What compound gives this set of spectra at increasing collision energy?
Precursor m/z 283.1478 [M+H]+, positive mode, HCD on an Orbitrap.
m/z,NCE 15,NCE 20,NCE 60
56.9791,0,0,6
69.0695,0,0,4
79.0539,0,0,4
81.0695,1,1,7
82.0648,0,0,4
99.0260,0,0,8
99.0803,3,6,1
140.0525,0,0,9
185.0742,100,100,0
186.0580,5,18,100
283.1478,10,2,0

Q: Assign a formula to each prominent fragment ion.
185.0742 C8H13N2OS+
From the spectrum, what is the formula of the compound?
C14H22N2O2S
2D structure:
CC(C)Cc1nc(C(=O)NC2(C)CCOCC2)cs1
